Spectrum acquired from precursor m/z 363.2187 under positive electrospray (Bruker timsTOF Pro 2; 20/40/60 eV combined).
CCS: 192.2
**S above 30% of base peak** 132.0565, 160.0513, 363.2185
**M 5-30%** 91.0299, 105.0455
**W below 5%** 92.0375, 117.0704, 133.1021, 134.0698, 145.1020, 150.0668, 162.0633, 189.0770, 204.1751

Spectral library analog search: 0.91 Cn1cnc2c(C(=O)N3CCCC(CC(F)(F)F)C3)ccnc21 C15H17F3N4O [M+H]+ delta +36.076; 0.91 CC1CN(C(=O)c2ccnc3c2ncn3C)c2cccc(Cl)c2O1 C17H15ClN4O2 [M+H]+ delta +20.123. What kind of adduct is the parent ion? [M+H]+. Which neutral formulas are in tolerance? C10H29F2N8O2P (-1.4 ppm), C22H26N4O (+2.1 ppm), C12H27FN10S (-2.9 ppm); 36 CHNOPSFCl formulas within 10 ppm. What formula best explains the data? C22H26N4O. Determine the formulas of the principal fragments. 160.0513 C8H6N3O+; 132.0565 C7H6N3+. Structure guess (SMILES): O=C(c1ccnc2[nH]c(C)nc12)N1CCC(Cc2ccc(C(C)C)cc2)C1.
